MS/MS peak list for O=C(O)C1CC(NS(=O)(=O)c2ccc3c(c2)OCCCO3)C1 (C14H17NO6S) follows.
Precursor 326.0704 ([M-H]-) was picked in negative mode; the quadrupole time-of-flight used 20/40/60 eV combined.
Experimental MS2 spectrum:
136.0408:7 149.0611:19 213.0218:5 228.0355:100 252.1036:8 326.0706:46
